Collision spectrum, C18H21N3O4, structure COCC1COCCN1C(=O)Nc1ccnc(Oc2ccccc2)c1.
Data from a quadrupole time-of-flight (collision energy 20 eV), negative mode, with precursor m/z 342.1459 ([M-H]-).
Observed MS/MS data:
LARGE (30-100%):
310.1195 342.1456
MEDIUM (5-30%):
86.0248 98.0613 185.0726 211.0516
CCS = 189.9
